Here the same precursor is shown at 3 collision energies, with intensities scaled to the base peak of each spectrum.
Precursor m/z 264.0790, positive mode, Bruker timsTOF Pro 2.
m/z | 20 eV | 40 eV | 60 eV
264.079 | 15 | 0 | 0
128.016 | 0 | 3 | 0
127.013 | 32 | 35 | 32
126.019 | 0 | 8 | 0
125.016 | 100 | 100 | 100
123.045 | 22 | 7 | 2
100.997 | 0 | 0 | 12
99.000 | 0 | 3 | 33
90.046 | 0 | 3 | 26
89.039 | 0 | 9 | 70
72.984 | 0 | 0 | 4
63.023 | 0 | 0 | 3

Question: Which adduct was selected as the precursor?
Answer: [M+H]+
Question: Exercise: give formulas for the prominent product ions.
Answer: 125.016 C7H6Cl+; 123.045 C7H7O2+; 90.046 C7H6+; 89.039 C7H5+
Question: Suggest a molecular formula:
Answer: C14H14ClNO2
Question: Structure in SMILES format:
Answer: C(C)c1occc1C(=O)NCc1ccc(Cl)cc1
